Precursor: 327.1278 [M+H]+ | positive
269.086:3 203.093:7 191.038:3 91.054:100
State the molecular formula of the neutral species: C17H18N4OS
Name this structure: 3-[3-(benzylsulfanyl)-5-(3-pyridinyl)-4H-1,2,4-triazol-4-yl]-1-propanol
In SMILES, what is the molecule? OCCCn1c(SCc2ccccc2)nnc1-c1cccnc1
Instrument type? Orbitrap ID-X
Energy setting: NCE 45
